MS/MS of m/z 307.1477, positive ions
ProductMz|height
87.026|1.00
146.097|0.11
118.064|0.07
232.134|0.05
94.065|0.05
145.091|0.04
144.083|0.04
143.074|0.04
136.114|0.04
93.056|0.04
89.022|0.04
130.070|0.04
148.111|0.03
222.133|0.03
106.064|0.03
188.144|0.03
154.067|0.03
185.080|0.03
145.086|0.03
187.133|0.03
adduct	[M+H]+
candidate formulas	C16H22N2O2S (+0.7 ppm), C13H23FN2O3S (-3.0 ppm), C11H23ClN6S (+3.5 ppm), C13H20F6O (-4.6 ppm); 33 CHNOPSFCl formulas within 10 ppm
formula	C16H22N2O2S
rdbe	7
smiles	CCCc1ccccc1NC(=O)C(=O)N(C)C1CCSC1
instrument	Bruker timsTOF Pro 2
collision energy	40 eV
ccs	172.3
